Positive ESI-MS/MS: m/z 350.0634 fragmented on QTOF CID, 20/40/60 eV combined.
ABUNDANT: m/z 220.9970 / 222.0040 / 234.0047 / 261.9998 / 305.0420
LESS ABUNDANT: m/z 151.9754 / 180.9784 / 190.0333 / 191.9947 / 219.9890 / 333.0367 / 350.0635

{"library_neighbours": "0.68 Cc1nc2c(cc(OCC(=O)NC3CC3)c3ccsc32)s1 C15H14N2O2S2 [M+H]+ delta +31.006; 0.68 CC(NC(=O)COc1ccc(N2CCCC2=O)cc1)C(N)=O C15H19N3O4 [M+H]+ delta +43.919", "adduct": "[M+H]+", "candidate_formulas": "C9H14F3N3O6S (+1.7 ppm), C15H15N3O3S2 (+1.8 ppm), C18H11F4NS (+3.7 ppm), C9H11F4N3O7 (+8.1 ppm), C11H17ClN5O2PS (+9.2 ppm); 107 CHNOPSFCl formulas within 10 ppm", "formula": "C15H15N3O3S2", "fragments": "305.0420 C14H13N2O2S2+; 261.9998 C12H8NO2S2+; 220.9970 C10H7NOS2+", "smiles": "Cc1nc2c(cc(OCC(=O)NC(C)C(N)=O)c3ccsc32)s1"}
